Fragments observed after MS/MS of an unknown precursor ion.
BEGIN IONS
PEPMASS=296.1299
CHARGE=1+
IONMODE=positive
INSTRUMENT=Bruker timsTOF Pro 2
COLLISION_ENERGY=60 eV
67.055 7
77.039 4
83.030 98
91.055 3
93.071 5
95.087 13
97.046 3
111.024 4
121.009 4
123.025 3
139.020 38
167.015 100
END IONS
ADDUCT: [M+H]+
FORMULA: C15H18FNO4
SMILES: C1CCC(CNC(=O)c2ccc(C(=O)O)cc2F)C(O)C1
